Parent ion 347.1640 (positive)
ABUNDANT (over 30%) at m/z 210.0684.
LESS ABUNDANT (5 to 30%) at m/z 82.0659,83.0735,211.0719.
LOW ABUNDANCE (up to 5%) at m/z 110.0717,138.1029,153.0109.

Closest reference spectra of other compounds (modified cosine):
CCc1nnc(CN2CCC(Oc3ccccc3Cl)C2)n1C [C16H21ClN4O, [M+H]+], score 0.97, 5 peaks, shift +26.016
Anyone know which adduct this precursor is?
[M+H]+
Formula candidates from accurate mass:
C15H23F5O3 (0.0 ppm), C12H27FN2O6S (-1.9 ppm), C18H23ClN4O (+2.0 ppm), C13H28FO7P (+3.0 ppm); 65 CHNOPSFCl formulas within 10 ppm
Give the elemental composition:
C18H23ClN4O
Major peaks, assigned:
210.0684 C11H13ClNO+, 138.1029 C7H12N3+, 83.0735 C5H9N+, 82.0659 C5H8N+
Best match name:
3-{[3-(2-chlorophenoxy)pyrrolidin-1-yl]methyl}-5-cyclobutyl-4-methyl-4H-1,2,4-triazole
Predicted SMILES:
c1ccc(Cl)c(OC2CCN(Cc3nnc(C4CCC4)n3C)C2)c1
Which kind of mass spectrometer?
Bruker timsTOF Pro 2
CE:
40 eV
CCS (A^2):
182.5
